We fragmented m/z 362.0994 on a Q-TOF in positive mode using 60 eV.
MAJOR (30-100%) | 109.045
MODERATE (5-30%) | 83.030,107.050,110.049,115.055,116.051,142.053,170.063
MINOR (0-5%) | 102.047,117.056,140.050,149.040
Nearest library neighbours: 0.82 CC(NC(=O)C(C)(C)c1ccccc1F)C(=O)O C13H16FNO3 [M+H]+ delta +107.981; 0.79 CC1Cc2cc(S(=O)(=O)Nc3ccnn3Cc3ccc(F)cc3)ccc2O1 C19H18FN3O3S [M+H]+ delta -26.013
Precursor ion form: [M+H]+
Formula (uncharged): C14H17F2N3O4S
Major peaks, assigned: 109.045 C7H6F+
Name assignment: (5-{[2-(difluoromethoxy)phenyl]methanesulfonyl}-4-propyl-4H-1,2,4-triazol-3-yl)methanol
Q: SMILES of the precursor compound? CCCn1c(CO)nnc1S(=O)(=O)Cc1ccccc1OC(F)F
